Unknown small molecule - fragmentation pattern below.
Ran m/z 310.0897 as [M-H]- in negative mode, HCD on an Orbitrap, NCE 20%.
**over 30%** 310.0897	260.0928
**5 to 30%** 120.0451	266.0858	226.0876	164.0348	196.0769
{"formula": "C15H15F2NO4", "smiles": "FC1(F)C2CCCOC21CNC(=O)c1cccc(C(=O)O)c1"}
